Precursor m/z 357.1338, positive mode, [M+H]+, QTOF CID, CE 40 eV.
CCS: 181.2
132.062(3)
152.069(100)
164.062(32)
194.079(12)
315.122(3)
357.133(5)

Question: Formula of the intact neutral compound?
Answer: C16H16F4N4O
Question: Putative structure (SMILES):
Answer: CC(=O)N1CC(Nc2ncnc3ccc(F)cc23)CCC1C(F)(F)F
